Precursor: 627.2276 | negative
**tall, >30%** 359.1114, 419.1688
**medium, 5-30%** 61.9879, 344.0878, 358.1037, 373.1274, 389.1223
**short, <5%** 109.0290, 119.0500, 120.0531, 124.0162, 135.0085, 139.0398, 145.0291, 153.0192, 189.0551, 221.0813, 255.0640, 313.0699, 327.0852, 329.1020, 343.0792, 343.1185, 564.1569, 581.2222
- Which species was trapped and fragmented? [M+HCOO]-
- Candidate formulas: C16H37F6N8O4PS (-1.1 ppm), C27H45Cl2FN2O2S2 (+1.8 ppm), C23H45Cl2FN2O7S (-2.5 ppm), C28H38O13 (-3.2 ppm); 293 CHNOPSFCl formulas within 5 ppm
- Anyone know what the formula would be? C28H38O13
- Label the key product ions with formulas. 419.1688 C22H27O8-; 373.1274 C20H21O7-; 359.1114 C19H19O7-; 358.1037 C19H18O7-; 344.0878 C18H16O7-
- Class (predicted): Lignan glycosides
- Best-matching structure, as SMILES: C1(CO)C(CO)Cc2c(cc(OC)c(OC3OC(CO)C(O)C(O)C3O)c2OC)C1c1cc(OC)c(O)c(OC)c1
- Which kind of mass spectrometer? Orbitrap ID-X
- Collision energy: NCE 15/20/60 merged
